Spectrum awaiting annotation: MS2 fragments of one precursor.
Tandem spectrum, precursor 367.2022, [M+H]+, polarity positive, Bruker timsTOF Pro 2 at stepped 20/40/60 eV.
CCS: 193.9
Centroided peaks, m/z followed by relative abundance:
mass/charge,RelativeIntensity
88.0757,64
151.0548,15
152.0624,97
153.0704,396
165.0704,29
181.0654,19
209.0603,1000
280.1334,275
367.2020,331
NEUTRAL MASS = 366.1943
PRECURSOR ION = C22H27N2O3+
FRAGMENTS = 280.1334 C18H18NO2+; 209.0603 C14H9O2+; 153.0704 C12H9+; 152.0624 C12H8+; 88.0757 C4H10NO+
NEUTRAL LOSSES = C4H9NO (morpholine) to 280.1334
FORMULA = C22H26N2O3
RDBE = 11
GROUPS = amide, tertiary amine, benzene ring, morpholine, furan
SMILES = Cc1c(C(=O)NCC(C)(C)N2CCOCC2)oc2c1ccc1ccccc12
NAME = 3-methyl-N-[2-methyl-2-(morpholin-4-yl)propyl]naphtho[1,2-b]furan-2-carboxamide
